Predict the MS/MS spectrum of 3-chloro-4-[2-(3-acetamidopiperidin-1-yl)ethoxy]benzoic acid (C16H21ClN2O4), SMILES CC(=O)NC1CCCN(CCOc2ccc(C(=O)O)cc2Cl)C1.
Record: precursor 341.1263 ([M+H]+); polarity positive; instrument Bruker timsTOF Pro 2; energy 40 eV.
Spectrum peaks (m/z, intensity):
- low, <5%: 69.057 / 171.022 / 230.044
- mid, 5-30%: 82.065 / 110.097 / 169.133 / 199.015 / 228.042 / 285.084
- high, >30%: 83.073 / 84.081 / 96.082 / 111.105 / 126.092 / 282.089
CCS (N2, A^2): 179.5
